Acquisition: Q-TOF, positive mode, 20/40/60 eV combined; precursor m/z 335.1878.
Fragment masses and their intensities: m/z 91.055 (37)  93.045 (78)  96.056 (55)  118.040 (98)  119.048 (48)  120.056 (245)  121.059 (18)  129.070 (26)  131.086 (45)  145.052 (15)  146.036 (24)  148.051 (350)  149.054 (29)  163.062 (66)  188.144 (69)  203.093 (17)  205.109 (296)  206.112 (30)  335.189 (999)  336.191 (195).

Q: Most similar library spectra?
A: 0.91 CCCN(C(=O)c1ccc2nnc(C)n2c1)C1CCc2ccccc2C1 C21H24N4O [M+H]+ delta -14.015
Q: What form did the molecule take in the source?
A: [M+H]+
Q: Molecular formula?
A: C20H22N4O
Q: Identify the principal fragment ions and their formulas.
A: 205.109 C10H13N4O+; 148.051 C7H6N3O+; 120.056 C6H6N3+
Q: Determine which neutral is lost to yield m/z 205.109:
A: C10H10
Q: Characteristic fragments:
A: 91.055 = benzyl/tropylium
Q: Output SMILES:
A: CCCN(C(=O)c1ccc2nncn2c1)C1CCc2ccccc2C1
